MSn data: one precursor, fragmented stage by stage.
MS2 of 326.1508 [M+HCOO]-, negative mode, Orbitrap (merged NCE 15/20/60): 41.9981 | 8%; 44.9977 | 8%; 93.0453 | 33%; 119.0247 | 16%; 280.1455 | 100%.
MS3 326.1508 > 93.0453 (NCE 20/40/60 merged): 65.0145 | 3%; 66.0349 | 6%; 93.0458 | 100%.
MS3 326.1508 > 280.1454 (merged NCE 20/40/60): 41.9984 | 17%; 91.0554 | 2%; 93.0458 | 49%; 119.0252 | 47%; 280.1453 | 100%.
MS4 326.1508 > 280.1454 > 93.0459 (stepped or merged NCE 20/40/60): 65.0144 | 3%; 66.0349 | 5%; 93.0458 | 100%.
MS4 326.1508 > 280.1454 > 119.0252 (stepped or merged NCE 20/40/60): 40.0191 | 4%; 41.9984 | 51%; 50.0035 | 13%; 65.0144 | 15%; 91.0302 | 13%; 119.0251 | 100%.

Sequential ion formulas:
C18H20N3O3- -(C13H15NO3)-> C5H5N2-
C18H20N3O3- -(CH2O2)-> C17H18N3O- -(C12H13NO)-> C5H5N2-
C18H20N3O3- -(CH2O2)-> C17H18N3O- -(C11H15N)-> C6H3N2O-
Formula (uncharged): C17H19N3O. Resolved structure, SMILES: C1CC(Cc2ccccc2)CN1C(=O)Nc1ccncc1.
